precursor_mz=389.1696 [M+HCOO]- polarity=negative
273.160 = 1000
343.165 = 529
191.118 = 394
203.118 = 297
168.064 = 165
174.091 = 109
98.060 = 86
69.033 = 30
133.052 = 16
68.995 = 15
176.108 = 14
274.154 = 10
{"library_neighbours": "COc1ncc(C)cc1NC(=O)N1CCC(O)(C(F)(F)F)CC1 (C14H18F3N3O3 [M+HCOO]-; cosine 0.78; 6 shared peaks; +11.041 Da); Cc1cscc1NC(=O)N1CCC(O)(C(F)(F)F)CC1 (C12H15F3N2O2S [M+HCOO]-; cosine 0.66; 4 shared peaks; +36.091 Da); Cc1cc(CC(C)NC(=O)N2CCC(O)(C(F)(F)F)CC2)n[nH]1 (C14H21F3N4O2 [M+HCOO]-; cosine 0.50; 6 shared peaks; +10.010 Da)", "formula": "C17H23F3N2O2", "neutral_losses": "CH2O2 (formic acid from the adduct) to 343.165", "smiles": "CCCC(NC(=O)N1CCC(O)(C(F)(F)F)CC1)c1ccccc1", "name": "4-hydroxy-N-(1-phenylbutyl)-4-(trifluoromethyl)piperidine-1-carboxamide", "instrument": "Bruker timsTOF Pro 2", "collision_energy": "20/40/60 eV combined", "ccs": "196.4"}
